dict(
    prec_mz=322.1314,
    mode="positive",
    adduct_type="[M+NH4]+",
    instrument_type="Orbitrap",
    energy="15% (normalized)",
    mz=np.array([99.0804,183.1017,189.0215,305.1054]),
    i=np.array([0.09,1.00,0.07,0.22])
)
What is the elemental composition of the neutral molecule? C13H20O6S. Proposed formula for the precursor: C13H24NO6S+. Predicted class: Lipids and lipid-like molecules > Fatty Acyls > Fatty acids and conjugates. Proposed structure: CC1CCC(=O)CC(SCC(O)C(=O)O)CCC(=O)O1. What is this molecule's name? 2-hydroxy-3-(10-methyl-2,7-dioxooxecan-5-yl)sulfanylpropanoic acid.
